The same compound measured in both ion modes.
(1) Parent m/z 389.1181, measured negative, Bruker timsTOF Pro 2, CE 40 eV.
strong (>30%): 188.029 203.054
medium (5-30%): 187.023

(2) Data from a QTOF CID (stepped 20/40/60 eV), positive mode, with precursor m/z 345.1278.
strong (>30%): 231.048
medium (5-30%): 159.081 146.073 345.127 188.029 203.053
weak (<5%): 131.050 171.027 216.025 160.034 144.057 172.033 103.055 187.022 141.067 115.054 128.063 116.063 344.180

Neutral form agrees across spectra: 344.1199 from 389.1181 as [M+HCOO]-; 344.1205 from 345.1278 as [M+H]+.
Formula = C18H20N2O3S
Fragments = from the [M+H]+ precursor, 231.048 C13H11O2S+, 203.053 C12H11OS+, 188.029 C11H8OS+
Smiles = CNC(=O)C1CN(C(=O)c2cc(-c3ccc(OC)cc3)c(C)s2)C1
